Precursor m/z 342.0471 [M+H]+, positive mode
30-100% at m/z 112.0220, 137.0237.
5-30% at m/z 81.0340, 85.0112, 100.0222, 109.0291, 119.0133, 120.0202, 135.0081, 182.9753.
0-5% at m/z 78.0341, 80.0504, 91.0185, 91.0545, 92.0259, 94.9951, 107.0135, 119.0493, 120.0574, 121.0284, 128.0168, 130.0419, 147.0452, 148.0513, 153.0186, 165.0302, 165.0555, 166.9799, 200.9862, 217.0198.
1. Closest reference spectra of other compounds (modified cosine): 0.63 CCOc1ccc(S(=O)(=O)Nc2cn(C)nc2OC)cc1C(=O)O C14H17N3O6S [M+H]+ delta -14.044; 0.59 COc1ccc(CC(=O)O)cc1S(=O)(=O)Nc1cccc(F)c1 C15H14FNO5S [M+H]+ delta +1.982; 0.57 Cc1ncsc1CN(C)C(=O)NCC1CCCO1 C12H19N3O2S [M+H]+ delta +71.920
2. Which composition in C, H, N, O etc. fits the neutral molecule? C14H15NO5S2
3. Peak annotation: 182.9753 C7H3O4S+; 137.0237 C7H5O3+; 135.0081 C7H3O3+; 112.0220 C5H6NS+; 85.0112 C4H5S+
4. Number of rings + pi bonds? 8
5. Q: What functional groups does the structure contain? carboxylic acid, sulfonamide, benzene ring, thiophene
6. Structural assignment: CCOc1ccc(S(=O)(=O)Nc2cscc2C)cc1C(=O)O
7. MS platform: Bruker timsTOF Pro 2
8. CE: 40 eV
9. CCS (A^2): 179.5
